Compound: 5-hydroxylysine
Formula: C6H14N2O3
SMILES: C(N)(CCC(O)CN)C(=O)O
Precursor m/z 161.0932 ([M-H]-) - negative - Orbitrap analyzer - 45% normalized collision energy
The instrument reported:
m/z 161.0923, intensità 1000 "C6H13N2O3-"
m/z 143.0817, intensità 377 "C6H11N2O2-"
m/z 141.0667, intensità 380
m/z 115.0871, intensità 872 "C5H11N2O-"
m/z 102.0554, intensità 466 "C4H8NO2-"
